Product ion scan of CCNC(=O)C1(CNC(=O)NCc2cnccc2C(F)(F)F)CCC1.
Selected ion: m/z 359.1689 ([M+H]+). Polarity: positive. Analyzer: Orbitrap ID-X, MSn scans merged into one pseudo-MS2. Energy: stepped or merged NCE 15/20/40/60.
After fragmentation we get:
67.0542	999	C5H7+
183.1129	833	C9H15N2O2+
177.0634	751	C7H8F3N2+
148.0367	694	C6H5F3N+
157.1335	532	C8H17N2O+
84.0808	353	C5H10N+
55.0542	352	C4H7+
46.0652	329	C2H8N+
314.1112	272	C14H15F3N3O2+
44.0131	223	CH2NO+
160.0368	213	C7H5F3N+
98.0400	199
79.0416	138
72.0444	82	C3H6NO+
65.0385	79	C5H5+
203.0428	78	C8H6F3N2O+
